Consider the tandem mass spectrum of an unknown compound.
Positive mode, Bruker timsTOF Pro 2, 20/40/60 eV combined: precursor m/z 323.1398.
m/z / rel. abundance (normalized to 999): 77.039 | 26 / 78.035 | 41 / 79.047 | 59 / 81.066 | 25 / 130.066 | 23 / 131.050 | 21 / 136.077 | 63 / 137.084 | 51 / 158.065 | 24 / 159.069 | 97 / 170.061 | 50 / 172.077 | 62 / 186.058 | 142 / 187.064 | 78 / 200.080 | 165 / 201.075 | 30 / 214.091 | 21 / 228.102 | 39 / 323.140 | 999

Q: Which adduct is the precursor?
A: [M+H]+
Q: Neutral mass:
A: 322.1317
Q: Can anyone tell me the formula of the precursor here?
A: C19H19N2O3+
Q: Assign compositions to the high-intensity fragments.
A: 187.064 C11H9NO2+, 186.058 C11H8NO2+, 172.077 C11H10NO+, 159.069 C10H9NO+, 136.077 C8H10NO+
Q: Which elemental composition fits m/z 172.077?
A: C11H10NO+
Q: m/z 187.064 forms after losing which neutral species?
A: C8H10NO
Q: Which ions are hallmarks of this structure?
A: 77.039 = phenyl
Q: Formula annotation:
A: C19H18N2O3
Q: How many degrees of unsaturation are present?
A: 12
Q: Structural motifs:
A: benzene ring, pyridine
Q: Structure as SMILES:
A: c1ccc(Oc2ccc(OCc3noc4c3CCCC4)cc2)nc1
